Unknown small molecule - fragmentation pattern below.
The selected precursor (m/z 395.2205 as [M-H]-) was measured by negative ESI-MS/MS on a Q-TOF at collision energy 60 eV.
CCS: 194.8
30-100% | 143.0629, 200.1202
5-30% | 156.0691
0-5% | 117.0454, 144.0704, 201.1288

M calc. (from [M-H]-): 395.2205 + 1.0073 = 396.2278 Da
Formula: C21H28N6O2, +1.0 ppm, RDBE 11 (one of 56 candidates at 10 ppm).
Fragments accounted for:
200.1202 C12H14N3-, loss of C9H13N3O2
156.0691 C10H8N2-, loss of C11H19N4O2
143.0629 C9H7N2-, loss of C12H20N4O2
117.0454 C7H5N2-, loss of C14H22N4O2
These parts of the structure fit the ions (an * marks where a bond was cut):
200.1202 *N1CCC(c2c[nH]c3ncccc23)CC1
117.0454 *c1c[nH]c2ncccc12
In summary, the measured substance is COCCn1nc(C)c(NC(=O)N2CCC(c3c[nH]c4ncccc34)CC2)c1C, of composition C21H28N6O2.
